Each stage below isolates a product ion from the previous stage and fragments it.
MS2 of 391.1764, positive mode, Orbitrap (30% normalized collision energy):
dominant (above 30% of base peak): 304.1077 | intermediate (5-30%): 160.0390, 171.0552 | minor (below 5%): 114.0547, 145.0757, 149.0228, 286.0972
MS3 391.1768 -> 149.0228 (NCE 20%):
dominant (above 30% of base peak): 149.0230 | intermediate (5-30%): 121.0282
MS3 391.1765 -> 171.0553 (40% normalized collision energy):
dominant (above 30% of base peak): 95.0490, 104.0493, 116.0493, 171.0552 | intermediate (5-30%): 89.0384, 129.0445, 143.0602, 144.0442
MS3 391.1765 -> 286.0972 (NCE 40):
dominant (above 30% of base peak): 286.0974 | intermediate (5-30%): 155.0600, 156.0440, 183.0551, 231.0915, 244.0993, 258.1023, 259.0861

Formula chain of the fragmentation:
C22H23N4O3+ -(C12H16N2O2)-> C10H7N2O+
C22H23N4O3+ -(C4H11NO2)-> C18H12N3O+
Question: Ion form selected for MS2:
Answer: [M+H]+
Question: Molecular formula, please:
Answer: C22H22N4O3
Question: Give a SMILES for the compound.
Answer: Cc1c(NC(=O)c2cnn(-c3ccccc3)c2)cccc1C(=O)N1CCOCC1
